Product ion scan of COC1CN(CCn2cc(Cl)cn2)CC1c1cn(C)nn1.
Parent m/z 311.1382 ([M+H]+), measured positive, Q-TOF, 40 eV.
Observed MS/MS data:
mz_values = { 68.049, 80.050, 82.066, 94.066, 96.081, 106.066, 107.061, 107.073, 108.081, 111.068, 118.066, 121.076, 122.084, 124.076, 126.092, 129.022, 133.077, 134.084, 149.108, 209.140 };
intensity_values = { 0.33, 0.34, 0.44, 1.00, 0.33, 0.48, 0.76, 0.26, 0.66, 0.75, 0.23, 0.45, 0.58, 0.21, 0.53, 0.22, 0.26, 0.76, 0.35, 0.78 };
assignment = ["C4H6N+", "C5H6N+", "C5H8N+", "C6H8N+", "C6H10N+", "C7H8N+", "C6H7N2+", "C7H9N+", "C7H10N+", "", "", "C7H9N2+", "C7H10N2+", "C7H10NO+", "C7H12NO+", "C5H6ClN2+", "", "", "", "C10H17N4O+"]
